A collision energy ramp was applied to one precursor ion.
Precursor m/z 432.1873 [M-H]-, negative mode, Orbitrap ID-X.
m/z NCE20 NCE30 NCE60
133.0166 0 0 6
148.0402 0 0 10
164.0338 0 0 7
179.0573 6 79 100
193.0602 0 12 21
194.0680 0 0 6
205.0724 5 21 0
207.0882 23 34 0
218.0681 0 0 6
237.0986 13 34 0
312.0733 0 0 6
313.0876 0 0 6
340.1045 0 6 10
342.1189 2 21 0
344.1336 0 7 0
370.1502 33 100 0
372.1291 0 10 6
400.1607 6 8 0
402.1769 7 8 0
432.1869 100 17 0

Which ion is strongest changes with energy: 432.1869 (C20H26N5O6-) at the low end, 179.0573 (C7H7N4O2-) at the high end.
Fragments: 370.1502 C18H20N5O4-; 342.1189 C16H16N5O4-; 237.0986 C10H13N4O3-; 207.0882 C9H11N4O2-; 205.0724 C9H9N4O2-; 193.0602 C7H7N5O2-; 179.0573 C7H7N4O2-
Formula: C20H27N5O6
Smiles: C(O)C(Nc1nc2c(c(=O)n(C)c(=O)n2C)n1CCOC)c1ccc(OC)c(OC)c1
Name: Sdz mks 492
